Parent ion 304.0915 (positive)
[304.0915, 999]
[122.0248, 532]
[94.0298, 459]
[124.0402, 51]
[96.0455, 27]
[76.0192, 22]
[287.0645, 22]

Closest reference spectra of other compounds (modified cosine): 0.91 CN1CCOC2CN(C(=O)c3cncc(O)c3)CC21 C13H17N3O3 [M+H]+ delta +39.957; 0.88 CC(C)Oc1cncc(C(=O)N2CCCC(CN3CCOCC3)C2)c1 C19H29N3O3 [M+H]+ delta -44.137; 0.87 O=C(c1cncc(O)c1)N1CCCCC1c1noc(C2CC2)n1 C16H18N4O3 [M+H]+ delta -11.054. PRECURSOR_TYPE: [M+H]+. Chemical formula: C12H12F3N3O3. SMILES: FC(F)(F)C1CN(C(=O)c2cncc(O)c2)CC1C(N)=O. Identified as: (3S,4S)-1-(5-hydroxypyridine-3-carbonyl)-4-(trifluoromethyl)pyrrolidine-3-carboxamide. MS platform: Bruker timsTOF Pro 2. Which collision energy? stepped 20/40/60 eV.
